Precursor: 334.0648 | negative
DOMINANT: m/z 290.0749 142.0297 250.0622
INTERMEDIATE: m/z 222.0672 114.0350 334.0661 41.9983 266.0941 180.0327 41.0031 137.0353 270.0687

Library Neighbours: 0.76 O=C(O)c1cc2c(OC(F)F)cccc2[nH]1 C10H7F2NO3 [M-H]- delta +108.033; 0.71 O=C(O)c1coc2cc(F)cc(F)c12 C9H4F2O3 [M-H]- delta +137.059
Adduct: [M-H]-
Candidate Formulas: C15H11F2N3O4 (+0.9 ppm), C11H15F5NO3P (+3.3 ppm), C9H21NO8S2 (+3.6 ppm); 47 CHNOPSFCl formulas within 5 ppm
Formula: C15H11F2N3O4
Fragments: 290.0749 C14H10F2N3O2-, 250.0622 C14H8N3O2-, 222.0672 C13H8N3O-, 142.0297 C9H4NO-, 114.0350 C8H4N-
Smiles: Cn1ncc(C(=O)Nc2ccc3oc(C(=O)O)cc3c2)c1C(F)F
Instrument: Orbitrap ID-X, MSn scans merged into one pseudo-MS2
Collision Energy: merged NCE 20/30/40/60
